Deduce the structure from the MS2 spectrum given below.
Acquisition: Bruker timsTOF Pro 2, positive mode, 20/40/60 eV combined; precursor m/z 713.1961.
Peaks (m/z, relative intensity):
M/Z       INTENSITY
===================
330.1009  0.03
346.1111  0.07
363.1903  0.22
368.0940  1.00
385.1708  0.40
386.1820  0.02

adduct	[2M+Na]+
neutral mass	345.1037
formula	C16H13F2N5O2
rdbe	12
smiles	COc1ccc(NC(=O)c2ccc(F)cc2F)cc1-n1nnnc1C
